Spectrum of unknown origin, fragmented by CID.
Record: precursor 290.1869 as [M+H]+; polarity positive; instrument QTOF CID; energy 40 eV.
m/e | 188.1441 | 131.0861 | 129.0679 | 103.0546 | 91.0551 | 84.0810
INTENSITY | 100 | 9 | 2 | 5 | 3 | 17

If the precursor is [M+H]+, then M = 290.1869 - 1.0073 = 289.1796 Da.
For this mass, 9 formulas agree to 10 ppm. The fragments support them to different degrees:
C9H23N9S -0.3 ppm, 15%
C13H24FN3O3 -1.9 ppm, 14%
C16H23N3O2 +2.1 ppm, 100%
C9H20FN9O +7.4 ppm, 95%
The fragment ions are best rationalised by C16H23N3O2 (delta +2.1 ppm, RDBE 7).
Given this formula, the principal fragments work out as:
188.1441 C13H18N+, loss of C3H6N2O2
131.0861 C10H11+, loss of C6H13N3O2
103.0546 C8H7+, loss of C8H17N3O2
91.0551 C7H7+, loss of C9H17N3O2; benzyl/tropylium
84.0810 C5H10N+, loss of C11H14N2O2; tetrahydropyridinium (piperidine type)
Pieces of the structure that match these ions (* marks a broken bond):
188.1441 *C(C)N1CCC(c2ccccc2)CC1
91.0551 *C(*)c1ccccc1
84.0810 *C1CCN(*)CC1
Structure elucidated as CNC(=O)NC(=O)C(C)N1CCC(c2ccccc2)CC1; its formula is C16H23N3O2.
